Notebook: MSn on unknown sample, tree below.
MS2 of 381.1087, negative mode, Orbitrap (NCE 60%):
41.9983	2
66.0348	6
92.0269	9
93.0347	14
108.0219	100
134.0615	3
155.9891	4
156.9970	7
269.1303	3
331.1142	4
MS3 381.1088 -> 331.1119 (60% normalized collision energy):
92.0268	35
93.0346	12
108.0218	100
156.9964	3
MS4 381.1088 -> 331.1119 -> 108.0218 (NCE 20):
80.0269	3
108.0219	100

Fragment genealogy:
C18H19F2N2O3S- -(CF2)-> C17H19N2O3S-
{"adduct": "[M-H]-", "formula": "C18H20F2N2O3S", "smiles": "CCCN1Cc2cccc(NS(=O)(=O)c3ccccc3OC(F)F)c2C1"}
